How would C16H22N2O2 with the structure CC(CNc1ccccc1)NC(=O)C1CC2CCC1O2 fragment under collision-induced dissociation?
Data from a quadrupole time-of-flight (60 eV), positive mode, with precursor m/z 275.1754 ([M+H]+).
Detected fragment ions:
+++, >30% | 77.038 [C6H5+]; 79.054 [C6H7+]; 81.033 [C5H5O+]; 118.065 [C8H8N+]; 138.092 [C8H12NO+]
++, 5-30% | 96.081 [C6H10N+]; 125.083 [C7H11NO+]
Ion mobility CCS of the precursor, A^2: 167.7
